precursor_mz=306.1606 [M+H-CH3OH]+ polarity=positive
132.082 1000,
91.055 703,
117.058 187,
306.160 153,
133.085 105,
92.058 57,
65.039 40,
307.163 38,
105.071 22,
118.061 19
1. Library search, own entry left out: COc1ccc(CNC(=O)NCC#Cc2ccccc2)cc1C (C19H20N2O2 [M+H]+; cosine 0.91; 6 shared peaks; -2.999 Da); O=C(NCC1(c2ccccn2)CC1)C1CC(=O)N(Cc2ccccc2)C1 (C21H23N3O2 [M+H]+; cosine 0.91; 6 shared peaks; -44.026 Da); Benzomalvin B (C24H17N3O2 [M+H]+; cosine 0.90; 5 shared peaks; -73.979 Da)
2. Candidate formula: C20H23N3O2
3. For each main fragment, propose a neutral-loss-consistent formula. 132.082 C9H10N+, 117.058 C8H7N+, 91.055 C7H7+
4. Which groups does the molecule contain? methoxy, aniline nitrogen, benzene ring
5. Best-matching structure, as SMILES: O(C)Cc1ccccc1NC(C)c1nnc(-c2ccc(C)c(C)c2)o1
6. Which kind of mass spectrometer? Bruker timsTOF Pro 2
7. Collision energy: 20/40/60 eV combined
8. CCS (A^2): 175.7
